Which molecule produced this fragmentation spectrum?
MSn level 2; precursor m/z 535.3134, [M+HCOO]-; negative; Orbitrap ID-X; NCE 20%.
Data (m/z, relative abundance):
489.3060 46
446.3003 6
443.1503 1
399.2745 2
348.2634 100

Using [M+HCOO]-, the arithmetic 535.3134 - 44.9982 gives 490.3152 Da for M.
formula_candidates=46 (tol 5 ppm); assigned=C26H42N4O5; error=-0.7 ppm; rdbe=8
Fragment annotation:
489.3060 C26H41N4O5-, loss of formic acid from the adduct (CH2O2)
446.3003 C25H40N3O4-, loss of C2H3NO3
The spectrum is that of Sapacitabine, C26H42N4O5, SMILES CCCCCCCCCCCCCCCC(=O)Nc1ccn(C2OC(CO)C(O)C2C#N)c(=O)n1.
What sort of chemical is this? Nucleosides, nucleotides, and analogues > Pyrimidine nucleosides > Pyrimidine 2-deoxyribonucleosides
